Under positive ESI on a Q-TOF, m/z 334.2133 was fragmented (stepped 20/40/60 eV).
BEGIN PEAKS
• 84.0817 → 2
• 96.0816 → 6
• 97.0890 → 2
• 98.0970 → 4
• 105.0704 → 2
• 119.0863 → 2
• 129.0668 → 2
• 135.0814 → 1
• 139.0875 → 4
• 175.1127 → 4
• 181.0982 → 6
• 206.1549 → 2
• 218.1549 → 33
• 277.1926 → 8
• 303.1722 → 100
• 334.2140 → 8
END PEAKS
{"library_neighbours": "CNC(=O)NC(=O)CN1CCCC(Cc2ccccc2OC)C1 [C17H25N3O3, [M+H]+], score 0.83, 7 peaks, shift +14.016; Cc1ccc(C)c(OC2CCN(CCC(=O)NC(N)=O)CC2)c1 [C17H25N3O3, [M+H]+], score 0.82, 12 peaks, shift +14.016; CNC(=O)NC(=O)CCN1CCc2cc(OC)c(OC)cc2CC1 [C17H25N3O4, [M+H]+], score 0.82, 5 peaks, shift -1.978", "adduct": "[M+H]+", "neutral_mass": "333.2052", "candidate_formulas": "C18H27N3O3 (+2.3 ppm), C12H28N7O2P (+5.4 ppm), C13H27F4N3O2 (+6.3 ppm), C15H28F5NO (-9.2 ppm); 18 CHNOPSFCl formulas within 10 ppm", "formula": "C18H27N3O3", "fragments": "303.1722 C17H23N2O3+; 277.1926 C16H25N2O2+; 218.1549 C14H20NO+", "smiles": "CNC(=O)NC(=O)CCN1CCC(Oc2cc(C)ccc2C)CC1"}
